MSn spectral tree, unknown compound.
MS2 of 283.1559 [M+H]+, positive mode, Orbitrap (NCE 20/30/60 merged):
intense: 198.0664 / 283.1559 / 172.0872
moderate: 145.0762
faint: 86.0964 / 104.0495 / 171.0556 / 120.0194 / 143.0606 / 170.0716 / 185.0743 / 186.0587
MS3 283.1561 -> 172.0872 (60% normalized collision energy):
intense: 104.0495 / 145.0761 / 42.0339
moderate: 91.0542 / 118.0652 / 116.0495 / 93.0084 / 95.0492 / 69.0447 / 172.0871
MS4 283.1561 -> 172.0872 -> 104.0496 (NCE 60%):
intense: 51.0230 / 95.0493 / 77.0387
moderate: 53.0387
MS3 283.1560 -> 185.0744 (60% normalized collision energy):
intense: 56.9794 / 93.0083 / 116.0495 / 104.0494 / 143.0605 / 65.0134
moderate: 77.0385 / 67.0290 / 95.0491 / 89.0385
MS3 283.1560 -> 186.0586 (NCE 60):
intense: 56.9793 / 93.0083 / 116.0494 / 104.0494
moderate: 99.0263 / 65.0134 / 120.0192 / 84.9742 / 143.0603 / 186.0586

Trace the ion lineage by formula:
C16H19N4O+ -(C6H9NO)-> C10H10N3+
1. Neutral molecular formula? C16H18N4O
2. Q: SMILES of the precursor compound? CC1(NC(=O)Nc2cnc(-c3ccccc3)nc2)CCC1
